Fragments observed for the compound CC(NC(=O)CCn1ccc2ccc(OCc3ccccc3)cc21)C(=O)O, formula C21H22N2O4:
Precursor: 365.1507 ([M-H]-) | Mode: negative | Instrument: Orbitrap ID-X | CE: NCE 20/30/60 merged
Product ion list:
strong (>30%): 142.0500 [C6H8NO3-] 131.0367 [C8H5NO-]
medium (5-30%): 365.1483 [C21H21N2O4-] 222.0911 [C15H12NO-] 98.0604 [C5H8NO-] 88.0396 [C3H6NO2-]
weak (<5%): 96.0446 [C5H6NO-] 55.0183 [C3H3O-]
